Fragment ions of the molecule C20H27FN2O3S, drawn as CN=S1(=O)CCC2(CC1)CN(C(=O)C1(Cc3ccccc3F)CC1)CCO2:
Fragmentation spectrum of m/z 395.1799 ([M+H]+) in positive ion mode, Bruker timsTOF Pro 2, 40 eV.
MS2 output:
tall (over 30%): 149.0767, 177.0718
medium (5 to 30%): 109.0452, 129.0707, 220.1144, 395.1801
short (up to 5%): 121.0451, 134.0541, 135.0612, 147.0611
